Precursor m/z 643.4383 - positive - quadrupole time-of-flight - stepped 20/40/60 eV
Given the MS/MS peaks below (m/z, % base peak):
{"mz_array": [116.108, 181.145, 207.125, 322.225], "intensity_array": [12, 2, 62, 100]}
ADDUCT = [2M+H]+
NEUTRAL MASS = 321.2165
FORMULA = C16H27N5O2
FRAGMENTS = 322.225 C16H28N5O2+; 207.125 C10H15N4O+; 116.108 C6H14NO+
GROUPS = alcohol; urea; pyrrolidine
SMILES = n1nc(C(C)C)n2c1CCC(NC(=O)N1CCCC1CCO)C2
NAME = 2-(2-hydroxyethyl)-N-[3-(propan-2-yl)-5H,6H,7H,8H-[1,2,4]triazolo[4,3-a]pyridin-6-yl]pyrrolidine-1-carboxamide
